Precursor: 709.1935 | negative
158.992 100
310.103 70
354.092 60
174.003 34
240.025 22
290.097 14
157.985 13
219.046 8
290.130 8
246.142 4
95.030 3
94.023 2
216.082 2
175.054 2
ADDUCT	[2M-H]-
NEUTRAL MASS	355.1002
FORMULA	C15H18FN3O4S
SMILES	CC(C)CCn1ccc(NS(=O)(=O)c2ccc(C(=O)O)c(F)c2)n1
NAME	2-fluoro-4-{[1-(3-methylbutyl)-1H-pyrazol-3-yl]sulfamoyl}benzoic acid
INSTRUMENT	Bruker timsTOF Pro 2
COLLISION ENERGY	60 eV
CCS	244.1
